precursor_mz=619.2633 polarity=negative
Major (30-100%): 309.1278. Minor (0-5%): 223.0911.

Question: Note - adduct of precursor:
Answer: [2M-H]-
Question: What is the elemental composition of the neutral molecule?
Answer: C15H22N2O3S
Question: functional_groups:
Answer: carboxylic acid, amide, thiazole
Question: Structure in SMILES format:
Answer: CC(CN(C(=O)c1cnc(C(C)(C)C)s1)C1CC1)C(=O)O
Question: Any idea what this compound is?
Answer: 3-[1-(2-tert-butyl-1,3-thiazol-5-yl)-N-cyclopropylformamido]-2-methylpropanoic acid
Question: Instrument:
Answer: Bruker timsTOF Pro 2
Question: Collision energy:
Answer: 20 eV
Question: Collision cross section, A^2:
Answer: 245.0
